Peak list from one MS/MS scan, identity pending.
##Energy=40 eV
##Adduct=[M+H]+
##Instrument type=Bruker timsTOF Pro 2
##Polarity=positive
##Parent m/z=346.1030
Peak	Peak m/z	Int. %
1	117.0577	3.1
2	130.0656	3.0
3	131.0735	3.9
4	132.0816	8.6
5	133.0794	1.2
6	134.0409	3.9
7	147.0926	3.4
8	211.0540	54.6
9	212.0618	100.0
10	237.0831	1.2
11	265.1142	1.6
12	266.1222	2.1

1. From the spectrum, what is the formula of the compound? C17H16FN3O2S
2. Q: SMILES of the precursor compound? N#Cc1ccc(CN2CCCc3ccc(S(N)(=O)=O)cc32)c(F)c1
